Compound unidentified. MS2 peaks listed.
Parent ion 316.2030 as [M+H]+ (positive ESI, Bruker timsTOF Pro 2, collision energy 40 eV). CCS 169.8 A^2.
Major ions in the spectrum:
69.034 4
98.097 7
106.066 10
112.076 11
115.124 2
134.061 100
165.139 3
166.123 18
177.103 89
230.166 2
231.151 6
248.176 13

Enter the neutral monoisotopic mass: 315.1947. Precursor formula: C18H26N3O2+. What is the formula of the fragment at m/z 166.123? C10H16NO+. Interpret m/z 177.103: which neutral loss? C8H13NO. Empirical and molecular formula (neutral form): C18H25N3O2. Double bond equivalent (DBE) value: 8. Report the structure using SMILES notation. CC1(C)CN(C(=O)C2CC2)CCN1C(=O)CCc1cccnc1.
